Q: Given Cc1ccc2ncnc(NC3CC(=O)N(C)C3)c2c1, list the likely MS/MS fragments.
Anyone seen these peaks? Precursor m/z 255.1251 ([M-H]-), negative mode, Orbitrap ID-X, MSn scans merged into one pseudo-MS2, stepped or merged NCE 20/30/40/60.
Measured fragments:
strong (>30%): 131.0615 [C8H7N2-] 158.0723 [C9H8N3-]
medium (5-30%): 41.0144 130.0537 [C8H6N2-] 255.1259 [C14H15N4O-]
weak (<5%): 156.0567 [C9H6N3-]
